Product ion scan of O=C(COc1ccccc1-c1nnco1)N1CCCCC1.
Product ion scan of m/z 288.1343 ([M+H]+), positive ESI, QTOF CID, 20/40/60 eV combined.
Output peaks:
mz,intensity,formula
70.0654,3,C4H8N+
84.0808,13,C5H10N+
91.0543,2,C7H7+
93.0337,7,C6H5O+
98.0965,8,C6H12N+
112.0758,4,C6H10NO+
121.0287,63,
126.0913,2,C7H12NO+
175.0506,100,C9H7N2O2+
203.0455,71,C10H7N2O3+
223.0342,3,
288.1348,38,C15H18N3O3+
Collision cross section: 163.9
